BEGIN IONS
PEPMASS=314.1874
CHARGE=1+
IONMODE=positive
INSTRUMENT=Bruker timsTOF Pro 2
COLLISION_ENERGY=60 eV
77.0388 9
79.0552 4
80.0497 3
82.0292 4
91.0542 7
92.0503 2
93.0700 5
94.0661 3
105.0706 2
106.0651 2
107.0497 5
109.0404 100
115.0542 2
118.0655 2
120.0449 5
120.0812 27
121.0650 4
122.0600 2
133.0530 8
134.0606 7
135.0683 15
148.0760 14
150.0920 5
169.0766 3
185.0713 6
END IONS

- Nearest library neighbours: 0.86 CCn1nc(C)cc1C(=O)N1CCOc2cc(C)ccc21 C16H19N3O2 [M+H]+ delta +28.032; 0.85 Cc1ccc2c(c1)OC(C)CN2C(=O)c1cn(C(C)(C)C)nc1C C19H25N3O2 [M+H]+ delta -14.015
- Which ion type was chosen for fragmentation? [M+H]+
- Possible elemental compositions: C15H24FN3O3 (-0.1 ppm), C18H23N3O2 (+3.5 ppm), C13H29FNO4P (-5.4 ppm), C10H27N5O4S (+5.6 ppm); 26 CHNOPSFCl formulas within 10 ppm
- Which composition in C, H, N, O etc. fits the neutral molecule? C18H23N3O2
- Which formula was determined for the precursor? C18H24N3O2+
- From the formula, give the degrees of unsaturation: 9
- Structural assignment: CCCCn1cc(C(=O)N2CCOc3cc(C)ccc32)c(C)n1
- Known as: 4-(1-butyl-3-methyl-1H-pyrazole-4-carbonyl)-7-methyl-3,4-dihydro-2H-1,4-benzoxazine
